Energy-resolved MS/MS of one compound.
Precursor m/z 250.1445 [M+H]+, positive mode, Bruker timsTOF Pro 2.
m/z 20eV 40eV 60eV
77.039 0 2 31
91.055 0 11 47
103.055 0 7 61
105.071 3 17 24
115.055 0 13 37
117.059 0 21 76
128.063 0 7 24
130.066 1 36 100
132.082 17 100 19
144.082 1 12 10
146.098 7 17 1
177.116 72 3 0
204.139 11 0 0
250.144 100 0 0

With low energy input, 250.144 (C14H20NO3+) is the prominent product ion; with high energy input, 130.066 (C9H8N+) is.
fragments	204.139 C13H18NO+, 177.116 C11H15NO+, 146.098 C10H12N+, 144.082 C10H10N+, 132.082 C9H10N+, 130.066 C9H8N+, 128.063 C10H8+, 117.059 C8H7N+
formula	C14H19NO3
smiles	CC1CN(C(C)C(=O)O)CC(c2ccccc2)O1
